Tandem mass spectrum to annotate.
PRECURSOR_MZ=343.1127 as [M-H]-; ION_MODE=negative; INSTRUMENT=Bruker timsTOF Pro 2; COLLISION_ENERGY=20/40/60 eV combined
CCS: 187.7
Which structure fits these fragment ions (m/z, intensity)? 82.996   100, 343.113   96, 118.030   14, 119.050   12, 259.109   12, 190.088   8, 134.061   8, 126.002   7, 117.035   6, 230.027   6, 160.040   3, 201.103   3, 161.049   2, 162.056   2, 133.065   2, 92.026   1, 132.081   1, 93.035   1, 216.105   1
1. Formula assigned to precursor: C18H19N2O3S-
2. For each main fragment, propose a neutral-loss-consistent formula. 259.109 C14H15N2O3-; 190.088 C11H12NO2-; 134.061 C8H8NO-; 126.002 C5H4NOS-; 119.050 C8H7O-; 118.030 C7H4NO-; 117.035 C8H5O-; 82.996 C4H3S-
3. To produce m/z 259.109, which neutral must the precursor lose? C4H4S
4. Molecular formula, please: C18H20N2O3S
5. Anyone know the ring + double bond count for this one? 10
6. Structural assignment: c1csc(C(=O)NC(C)c2ccc(OCC(=O)NC3CC3)cc2)c1
